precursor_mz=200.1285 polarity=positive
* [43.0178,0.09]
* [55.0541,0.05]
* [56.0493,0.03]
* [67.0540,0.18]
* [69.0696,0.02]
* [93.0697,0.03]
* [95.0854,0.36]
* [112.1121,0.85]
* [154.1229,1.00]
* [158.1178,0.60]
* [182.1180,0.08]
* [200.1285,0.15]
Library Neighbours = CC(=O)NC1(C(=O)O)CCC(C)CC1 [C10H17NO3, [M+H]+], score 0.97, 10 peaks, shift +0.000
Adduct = [M+H]+
Candidate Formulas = C10H17NO3 (+1.9 ppm)
Formula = C10H17NO3
Fragments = 182.1180 C10H16NO2+, 158.1178 C8H16NO2+, 154.1229 C9H16NO+, 112.1121 C7H14N+, 95.0854 C7H11+, 67.0540 C5H7+, 55.0541 C4H7+, 43.0178 C2H3O+
Smiles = CC(=O)NC1(C(=O)O)CCCCCC1
Instrument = Orbitrap ID-X
Collision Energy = NCE 15/20/30/60 merged
